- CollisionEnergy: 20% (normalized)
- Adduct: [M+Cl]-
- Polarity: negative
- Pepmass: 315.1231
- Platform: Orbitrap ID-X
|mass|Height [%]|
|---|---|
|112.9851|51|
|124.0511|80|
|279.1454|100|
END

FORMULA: C13H20N4O3
FRAGMENTS: 279.1454 C13H19N4O3-, 124.0511 C5H6N3O-
NAME: 1-(2,2-dimethyloxan-4-yl)-3-(2-methoxypyrimidin-4-yl)urea
SMILES: COc1nccc(NC(=O)NC2CCOC(C)(C)C2)n1
